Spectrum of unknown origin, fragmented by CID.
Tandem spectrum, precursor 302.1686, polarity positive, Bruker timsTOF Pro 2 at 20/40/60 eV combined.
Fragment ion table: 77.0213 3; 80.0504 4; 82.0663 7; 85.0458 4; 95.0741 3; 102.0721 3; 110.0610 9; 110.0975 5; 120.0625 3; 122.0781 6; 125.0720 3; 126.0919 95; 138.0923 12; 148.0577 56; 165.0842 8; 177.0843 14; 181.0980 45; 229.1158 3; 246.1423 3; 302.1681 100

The [M+H]+ assignment implies a neutral mass of 302.1686 - 1.0073 = 301.1613 Da.
21 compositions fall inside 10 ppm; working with C14H21F2N3O2 (+3.8 ppm; RDBE 5).
So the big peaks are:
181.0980 C9H13N2O2+, loss of C5H9F2N
177.0843 C7H11F2N2O+, loss of C7H11NO
165.0842 C6H11F2N2O+, loss of C8H11NO
148.0577 C6H8F2NO+, loss of C8H14N2O
126.0919 C7H12NO+, loss of C7H10F2N2O
Substructures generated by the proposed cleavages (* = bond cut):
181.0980 *C(=O)NCc1c(CC)noc1CC
177.0843 *CNC(=O)N1CCCC1C(F)F
165.0842 *NC(=O)N1CCCC1C(F)F
148.0577 *C(=O)N1CCCC1C(F)F
Everything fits CCc1noc(CC)c1CNC(=O)N1CCCC1C(F)F, a C14H21F2N3O2 molecule.
